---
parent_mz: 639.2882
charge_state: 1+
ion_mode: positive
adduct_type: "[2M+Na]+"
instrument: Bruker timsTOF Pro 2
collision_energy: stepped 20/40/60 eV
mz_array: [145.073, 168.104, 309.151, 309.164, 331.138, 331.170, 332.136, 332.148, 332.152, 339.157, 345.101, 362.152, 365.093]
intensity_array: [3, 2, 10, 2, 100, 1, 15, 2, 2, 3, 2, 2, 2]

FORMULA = C14H20N4O4
NAME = 2-{4-[2-(cyclopentylformamido)propanamido]-1H-pyrazol-1-yl}acetic acid
SMILES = CC(NC(=O)C1CCCC1)C(=O)Nc1cnn(CC(=O)O)c1
